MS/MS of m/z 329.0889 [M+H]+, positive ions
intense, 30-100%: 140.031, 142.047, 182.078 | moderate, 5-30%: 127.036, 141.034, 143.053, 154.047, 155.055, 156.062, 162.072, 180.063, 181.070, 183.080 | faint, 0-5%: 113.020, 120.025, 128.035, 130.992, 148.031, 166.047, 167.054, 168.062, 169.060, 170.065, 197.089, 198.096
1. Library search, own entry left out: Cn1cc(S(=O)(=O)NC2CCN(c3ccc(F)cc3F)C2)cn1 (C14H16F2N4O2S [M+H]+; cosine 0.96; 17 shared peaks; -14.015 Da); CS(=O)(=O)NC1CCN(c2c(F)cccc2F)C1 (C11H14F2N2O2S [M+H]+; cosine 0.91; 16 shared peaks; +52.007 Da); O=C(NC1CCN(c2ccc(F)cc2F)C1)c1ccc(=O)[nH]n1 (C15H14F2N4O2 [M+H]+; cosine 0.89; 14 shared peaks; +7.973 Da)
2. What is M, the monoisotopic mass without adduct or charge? 328.0806
3. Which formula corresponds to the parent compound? C13H14F2N4O2S
4. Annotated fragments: 182.078 C10H10F2N+; 142.047 C7H6F2N+; 140.031 C7H4F2N+
5. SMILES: O=S(=O)(NC1CCN(c2ccc(F)cc2F)C1)c1cn[nH]c1
6. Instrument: Bruker timsTOF Pro 2
7. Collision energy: 40 eV
8. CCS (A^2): 168.6
